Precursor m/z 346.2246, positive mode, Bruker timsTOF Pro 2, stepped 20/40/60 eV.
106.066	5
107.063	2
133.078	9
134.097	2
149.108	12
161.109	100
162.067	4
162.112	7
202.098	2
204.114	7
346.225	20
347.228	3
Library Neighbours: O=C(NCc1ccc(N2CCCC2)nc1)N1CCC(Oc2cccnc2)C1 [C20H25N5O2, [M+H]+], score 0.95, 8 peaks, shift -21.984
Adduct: [M+H]+
Candidate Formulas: C15H28FN5O3 (-0.9 ppm), C18H27N5O2 (+2.5 ppm), C13H28ClN9 (+4.9 ppm), C15H28F5N3 (-8.7 ppm), C23H27N3 (-9.2 ppm); 18 CHNOPSFCl formulas within 10 ppm
Formula: C18H27N5O2
Fragments: 204.114 C11H14N3O+, 161.109 C10H13N2+, 149.108 C9H13N2+, 133.078 C8H9N2+, 106.066 C7H8N+
Smiles: N1(C(C)=O)CCC(NC(=O)NCc2ccc(N3CCCC3)nc2)CC1
